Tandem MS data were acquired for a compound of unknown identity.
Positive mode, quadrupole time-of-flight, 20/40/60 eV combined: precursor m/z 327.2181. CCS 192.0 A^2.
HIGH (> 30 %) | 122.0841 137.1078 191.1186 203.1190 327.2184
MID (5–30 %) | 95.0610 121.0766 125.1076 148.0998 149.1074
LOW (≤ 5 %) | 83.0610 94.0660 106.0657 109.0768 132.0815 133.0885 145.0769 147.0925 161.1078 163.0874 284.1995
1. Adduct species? [M+H]+
2. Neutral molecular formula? C19H26N4O
3. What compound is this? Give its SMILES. CC(=O)N1CCCc2cc(NCc3c[nH]nc3C(C)(C)C)ccc21
